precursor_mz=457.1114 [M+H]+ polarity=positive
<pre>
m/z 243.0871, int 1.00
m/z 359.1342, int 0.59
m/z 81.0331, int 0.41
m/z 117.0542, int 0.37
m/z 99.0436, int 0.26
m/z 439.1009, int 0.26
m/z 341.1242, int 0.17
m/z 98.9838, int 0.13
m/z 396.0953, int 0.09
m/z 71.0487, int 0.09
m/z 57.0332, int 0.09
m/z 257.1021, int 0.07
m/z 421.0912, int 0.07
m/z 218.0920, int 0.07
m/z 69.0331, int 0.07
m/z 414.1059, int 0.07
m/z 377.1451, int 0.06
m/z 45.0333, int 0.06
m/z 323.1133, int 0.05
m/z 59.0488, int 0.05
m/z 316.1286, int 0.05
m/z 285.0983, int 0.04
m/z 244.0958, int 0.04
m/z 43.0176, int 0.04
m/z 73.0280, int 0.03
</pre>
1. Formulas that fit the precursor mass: C12H13F5N10O4 (0.0 ppm), C20H12N10O4 (-0.4 ppm), C17H21N4O9P (-1.1 ppm), C13H18F2N6O10 (-2.5 ppm); 188 CHNOPSFCl formulas within 5 ppm
2. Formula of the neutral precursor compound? C17H21N4O9P
3. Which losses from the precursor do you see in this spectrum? H3O4P (phosphoric acid) to 359.1342
4. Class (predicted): Nucleosides, nucleotides, and analogues > Flavin nucleotides
5. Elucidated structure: Cc1cc2nc3c(=O)[nH]c(=O)nc-3n(CC(O)C(O)C(O)COP(=O)(O)O)c2cc1C
6. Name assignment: flavin mononucleotide
7. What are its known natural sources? Homo sapiens
8. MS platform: Orbitrap ID-X
9. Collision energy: NCE 30
